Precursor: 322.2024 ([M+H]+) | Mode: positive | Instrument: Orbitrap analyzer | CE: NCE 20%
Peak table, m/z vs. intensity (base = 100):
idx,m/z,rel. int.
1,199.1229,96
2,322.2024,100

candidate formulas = C15H28FNO5 (-0.1 ppm), C19H23N5 (-0.7 ppm), C11H27N7O2S (+1.3 ppm); 8 CHNOPSFCl formulas within 5 ppm
formula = C19H23N5
precursor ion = C19H24N5+
fragments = 199.1229 C13H15N2+
groups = tertiary amine, nitrile, benzene ring, piperidine, pyrimidine
smiles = Cc1cnc(N(C)C2CCCN(Cc3cccc(C#N)c3)C2)nc1
name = 3-({3-[methyl(5-methylpyrimidin-2-yl)amino]piperidin-1-yl}methyl)benzonitrile
